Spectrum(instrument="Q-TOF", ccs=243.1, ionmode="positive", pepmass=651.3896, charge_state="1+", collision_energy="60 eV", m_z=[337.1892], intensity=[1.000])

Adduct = [2M+Na]+
Formula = C19H26N2O2
Fragments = 337.1892 C19H26N2NaO2+
